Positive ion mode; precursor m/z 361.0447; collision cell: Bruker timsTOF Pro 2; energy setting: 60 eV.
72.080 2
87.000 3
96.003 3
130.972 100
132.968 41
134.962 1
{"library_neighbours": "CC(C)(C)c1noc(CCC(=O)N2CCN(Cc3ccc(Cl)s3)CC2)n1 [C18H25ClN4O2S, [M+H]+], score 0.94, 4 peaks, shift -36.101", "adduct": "[M+H]+", "formula": "C14H17ClN2O3S2", "fragments": "130.972 C5H4ClS+", "groups": "sulfonamide; pyridine; thiophene; aryl chloride", "smiles": "c1(Cn2cc(S(=O)(=O)N(CC)CC)ccc2=O)ccc(Cl)s1"}
